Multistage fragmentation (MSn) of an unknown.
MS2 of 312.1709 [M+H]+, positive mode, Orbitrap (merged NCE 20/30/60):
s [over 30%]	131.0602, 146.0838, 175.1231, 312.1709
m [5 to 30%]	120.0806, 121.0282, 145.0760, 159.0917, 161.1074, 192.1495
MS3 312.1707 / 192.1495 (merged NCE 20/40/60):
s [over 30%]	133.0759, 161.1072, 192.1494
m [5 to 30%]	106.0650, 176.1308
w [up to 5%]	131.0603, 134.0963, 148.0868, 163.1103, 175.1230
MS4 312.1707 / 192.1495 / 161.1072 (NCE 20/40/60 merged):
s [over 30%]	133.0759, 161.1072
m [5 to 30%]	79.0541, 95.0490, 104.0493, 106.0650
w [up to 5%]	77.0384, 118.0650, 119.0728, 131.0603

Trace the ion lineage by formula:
C18H22N3O2+, minus C7H4O2 gives C11H18N3+, minus CH5N gives C10H13N2+
Formula: C18H21N3O2
Smiles: CCN(CC)c1ccc(C=NNC(=O)c2ccc(O)cc2)cc1
